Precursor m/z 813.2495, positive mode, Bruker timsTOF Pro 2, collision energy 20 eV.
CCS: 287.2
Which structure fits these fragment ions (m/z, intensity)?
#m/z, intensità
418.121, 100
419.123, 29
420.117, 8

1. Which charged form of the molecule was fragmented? [2M+Na]+
2. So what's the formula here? C21H21N3O3S
